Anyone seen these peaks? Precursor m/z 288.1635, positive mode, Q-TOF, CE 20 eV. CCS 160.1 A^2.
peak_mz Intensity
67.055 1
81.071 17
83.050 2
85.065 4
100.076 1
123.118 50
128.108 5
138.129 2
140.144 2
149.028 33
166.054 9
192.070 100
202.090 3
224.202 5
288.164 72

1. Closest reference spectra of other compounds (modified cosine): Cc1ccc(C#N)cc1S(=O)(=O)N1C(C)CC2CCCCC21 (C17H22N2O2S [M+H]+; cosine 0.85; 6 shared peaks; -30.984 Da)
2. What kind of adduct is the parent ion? [M+H]+
3. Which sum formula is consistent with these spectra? C14H25NO3S
4. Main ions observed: 202.090 C9H16NO2S+, 192.070 C7H14NO3S+, 166.054 C5H12NO3S+, 149.028 C5H9O3S+, 123.118 C9H15+, 85.065 C5H9O+, 81.071 C6H9+
5. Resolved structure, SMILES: CC1CC2CCCCC2N1S(=O)(=O)CC1CCCO1
